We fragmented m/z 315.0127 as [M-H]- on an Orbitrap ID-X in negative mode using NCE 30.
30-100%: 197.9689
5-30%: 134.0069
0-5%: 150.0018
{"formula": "C11H12N2O5S2", "fragments": "197.9689 C7H4NO2S2-, 134.0069 C7H4NS-", "smiles": "CC(O)C(NS(=O)(=O)c1ccc2ncsc2c1)C(=O)O"}
